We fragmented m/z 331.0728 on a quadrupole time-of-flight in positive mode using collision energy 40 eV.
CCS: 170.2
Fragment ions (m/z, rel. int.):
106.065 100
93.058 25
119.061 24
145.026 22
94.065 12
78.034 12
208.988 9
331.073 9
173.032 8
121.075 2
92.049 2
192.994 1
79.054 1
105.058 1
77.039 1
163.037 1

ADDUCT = [M+H]+
FORMULA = C14H13F3N2O2S
SMILES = O=S(=O)(NCCc1ccccn1)c1ccc(C(F)(F)F)cc1
